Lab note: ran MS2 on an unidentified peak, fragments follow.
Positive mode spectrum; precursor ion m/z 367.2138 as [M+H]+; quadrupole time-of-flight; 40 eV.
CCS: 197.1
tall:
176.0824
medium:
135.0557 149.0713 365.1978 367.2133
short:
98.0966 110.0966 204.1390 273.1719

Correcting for [M+H]+, the parent compound comes out at 367.2138 - 1.0073 = 366.2065 Da.
Mass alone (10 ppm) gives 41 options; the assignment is C21H26N4O2, error +2.6 ppm, RDBE 11.
Assign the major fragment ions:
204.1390 C13H18NO+, loss of C8H9N3O
176.0824 C9H10N3O+, loss of C12H17NO
149.0713 C8H9N2O+, loss of C13H18N2O
98.0966 C6H12N+, loss of C15H15N3O2
Record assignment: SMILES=Cc1oc2nc(CN3CCC(COc4ccccc4)CC3)nc(N)c2c1C; formula=C21H26N4O2
